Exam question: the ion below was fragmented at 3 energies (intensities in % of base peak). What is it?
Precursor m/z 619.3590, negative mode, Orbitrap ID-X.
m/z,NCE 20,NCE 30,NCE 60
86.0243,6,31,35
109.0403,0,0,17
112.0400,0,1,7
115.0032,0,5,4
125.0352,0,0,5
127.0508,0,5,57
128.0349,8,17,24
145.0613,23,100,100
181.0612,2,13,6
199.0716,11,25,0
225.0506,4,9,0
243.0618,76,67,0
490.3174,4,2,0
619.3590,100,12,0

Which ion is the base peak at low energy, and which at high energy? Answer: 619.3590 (C33H51N2O9-) and 145.0613 (C5H9N2O3-), respectively.
1. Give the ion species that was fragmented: [M-H]-
2. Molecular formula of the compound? C33H52N2O9
3. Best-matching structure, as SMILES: C(=O)(CCC(N)C(=O)O)NC(CC(=O)O)C(=O)OC1CCC2(C)C(CCC3C2CCC2(C)C(C(C)CCC(=O)O)CCC32)C1
4. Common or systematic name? GSTO-IN-2
